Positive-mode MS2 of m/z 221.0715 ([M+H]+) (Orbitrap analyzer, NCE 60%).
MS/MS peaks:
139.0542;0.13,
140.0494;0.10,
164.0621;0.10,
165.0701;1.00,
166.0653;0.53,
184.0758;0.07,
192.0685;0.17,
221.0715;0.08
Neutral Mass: 220.0637
Precursor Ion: C14H9N2O+
Fragments: 192.0685 C13H8N2+
Formula: C14H8N2O
Rdbe: 12
Class: Benzenoids / Anthracenes
Groups: ketone, benzene ring, pyrazole
Smiles: O=C1c2ccccc2-c2n[nH]c3cccc1c23
